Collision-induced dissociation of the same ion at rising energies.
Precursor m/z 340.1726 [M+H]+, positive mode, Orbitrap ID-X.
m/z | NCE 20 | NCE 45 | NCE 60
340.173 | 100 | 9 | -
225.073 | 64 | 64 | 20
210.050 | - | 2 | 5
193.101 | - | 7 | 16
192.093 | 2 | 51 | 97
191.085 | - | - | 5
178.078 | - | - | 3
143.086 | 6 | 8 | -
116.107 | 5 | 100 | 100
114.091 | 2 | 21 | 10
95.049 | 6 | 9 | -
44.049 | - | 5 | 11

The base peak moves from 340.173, C21H26NOS+, at the lowest energy to 116.107, C6H14NO+, at the highest.
FRAGMENTS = 225.073 C15H13S+; 193.101 C15H13+; 192.093 C15H12+; 116.107 C6H14NO+; 114.091 C6H12NO+; 44.049 C2H6N+
FORMULA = C21H25NOS
SMILES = Cc1ccc2c(c1)C(OC1CCN(C)CC1)c1ccccc1CS2
